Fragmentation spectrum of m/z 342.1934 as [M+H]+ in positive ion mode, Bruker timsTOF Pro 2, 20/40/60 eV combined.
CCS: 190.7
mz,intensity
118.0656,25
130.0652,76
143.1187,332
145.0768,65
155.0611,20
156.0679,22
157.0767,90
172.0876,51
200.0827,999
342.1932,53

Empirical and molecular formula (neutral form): C18H23N5O2. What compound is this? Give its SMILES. Cc1c(NC(=O)N2CCN3CCOCC3C2)cnn1-c1ccccc1. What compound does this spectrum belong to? N-(5-methyl-1-phenyl-1H-pyrazol-4-yl)-octahydropyrazino[2,1-c][1,4]oxazine-8-carboxamide.
